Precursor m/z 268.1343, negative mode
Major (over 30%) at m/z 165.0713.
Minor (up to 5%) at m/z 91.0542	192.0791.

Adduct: [M-H]-
Formula: C17H19NO2
Rdbe: 9
Smiles: C(C)(O)CNC(=O)c1ccccc1Cc1ccccc1
Instrument: Bruker timsTOF Pro 2
Collision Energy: 40 eV
Ccs: 167.1
